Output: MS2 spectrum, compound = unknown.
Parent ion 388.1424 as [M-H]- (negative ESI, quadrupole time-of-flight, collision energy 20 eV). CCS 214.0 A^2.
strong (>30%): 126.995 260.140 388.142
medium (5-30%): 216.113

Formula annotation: C20H24ClN3O3. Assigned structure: CC1Cc2c(C(=O)N3CCC(Oc4ccccc4Cl)CC3)n[nH]c2C(C)O1.
